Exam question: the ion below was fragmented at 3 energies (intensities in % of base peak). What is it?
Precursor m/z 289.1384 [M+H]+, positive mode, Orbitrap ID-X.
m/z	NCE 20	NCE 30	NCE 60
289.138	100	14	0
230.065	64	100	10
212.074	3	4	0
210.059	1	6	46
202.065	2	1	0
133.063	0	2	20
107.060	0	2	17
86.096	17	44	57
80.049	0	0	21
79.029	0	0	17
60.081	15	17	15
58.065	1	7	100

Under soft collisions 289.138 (C11H16F3N6+) leads; under hard collisions 58.065 (C3H8N+) leads.
fragments: 230.065 C8H7F3N5+; 210.059 C8H6F2N5+; 86.096 C5H12N+; 60.081 C3H10N+; 58.065 C3H8N+
formula: C11H15F3N6
smiles: CCN(C)CCNc1ccc2nnc(C(F)(F)F)n2n1
